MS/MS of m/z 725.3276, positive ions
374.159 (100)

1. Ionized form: [2M+Na]+
2. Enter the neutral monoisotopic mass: 351.1695
3. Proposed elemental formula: C19H21N5O2
4. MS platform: Bruker timsTOF Pro 2
5. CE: 40 eV
6. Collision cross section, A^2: 273.7
